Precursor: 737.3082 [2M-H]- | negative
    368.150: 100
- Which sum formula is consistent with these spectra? C21H23NO5
- Instrument: Bruker timsTOF Pro 2
- Energy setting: 20 eV
- Collision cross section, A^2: 267.9
